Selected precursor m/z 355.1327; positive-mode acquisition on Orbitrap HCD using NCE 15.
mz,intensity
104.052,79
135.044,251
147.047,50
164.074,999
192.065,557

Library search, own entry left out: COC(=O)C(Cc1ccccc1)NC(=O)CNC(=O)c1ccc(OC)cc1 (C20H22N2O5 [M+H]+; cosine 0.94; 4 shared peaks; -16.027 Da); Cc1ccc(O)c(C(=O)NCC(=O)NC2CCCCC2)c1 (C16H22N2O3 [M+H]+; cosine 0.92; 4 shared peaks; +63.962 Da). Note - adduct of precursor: [M+H]+. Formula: C16H22N2O5S. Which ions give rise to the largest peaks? 192.065 C10H10NO3+, 164.074 C6H14NO2S+, 135.044 C8H7O2+. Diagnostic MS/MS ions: 135.044 = methylenedioxybenzyl or methoxybenzoyl. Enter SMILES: c1cc(C(=O)NCC(=O)NC(CCSC)C(=O)OC)ccc1OC.
